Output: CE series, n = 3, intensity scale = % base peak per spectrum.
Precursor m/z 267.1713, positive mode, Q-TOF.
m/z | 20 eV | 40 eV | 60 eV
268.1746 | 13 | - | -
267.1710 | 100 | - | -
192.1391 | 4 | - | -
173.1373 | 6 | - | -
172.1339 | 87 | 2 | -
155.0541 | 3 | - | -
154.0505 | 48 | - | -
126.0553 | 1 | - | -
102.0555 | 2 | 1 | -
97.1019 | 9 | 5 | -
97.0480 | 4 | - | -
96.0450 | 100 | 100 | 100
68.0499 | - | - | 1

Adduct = [M+H]+
Formula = C14H22N2O3
Smiles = Cc1cnc(COCC(=O)N2C(C)CCC2(C)C)o1
